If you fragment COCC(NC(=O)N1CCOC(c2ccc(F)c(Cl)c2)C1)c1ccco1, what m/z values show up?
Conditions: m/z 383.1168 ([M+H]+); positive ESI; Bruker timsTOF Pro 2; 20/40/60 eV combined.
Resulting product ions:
Strong [over 30%]: 95.0495 [C6H7O+]; 125.0600 [C7H9O2+]. Medium [5 to 30%]: 67.0547 [C5H7+]; 79.0546 [C6H7+]; 93.0339 [C6H5O+]; 97.0650 [C6H9O+]; 216.0589 [C10H12ClFNO+]; 259.0648 [C11H13ClFN2O2+]; 315.0913 [C14H17ClFN2O3+]. Weak [up to 5%]: 65.0390 [C5H5+]; 70.0289 [C3H4NO+]; 77.0389 [C6H5+]; 82.0415 [C5H6O+]; 242.0383 [C11H10ClFNO2+].
Collision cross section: 189.4
